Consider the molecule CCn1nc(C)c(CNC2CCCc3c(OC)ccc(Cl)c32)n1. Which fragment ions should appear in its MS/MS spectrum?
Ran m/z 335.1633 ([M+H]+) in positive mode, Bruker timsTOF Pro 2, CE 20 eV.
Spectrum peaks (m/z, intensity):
**LOW ABUNDANCE** 335.164	160.089
**LESS ABUNDANT** 141.114	124.088
**ABUNDANT** 195.058
